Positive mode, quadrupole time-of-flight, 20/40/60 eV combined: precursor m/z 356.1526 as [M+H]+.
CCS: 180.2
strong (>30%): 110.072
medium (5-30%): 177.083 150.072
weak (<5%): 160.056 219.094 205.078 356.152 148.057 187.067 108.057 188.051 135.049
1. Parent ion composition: C18H19FN5O2+
2. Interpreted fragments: 177.083 C10H10FN2+; 150.072 C9H9FN+
3. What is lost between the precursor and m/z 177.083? C8H9N3O2
4. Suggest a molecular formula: C18H18FN5O2
5. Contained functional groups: amide, benzene ring, indole, pyrazole, aryl fluoride
6. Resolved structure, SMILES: CC(=O)NC(Cc1c[nH]c2cc(F)ccc12)C(=O)N1CCn2nccc21
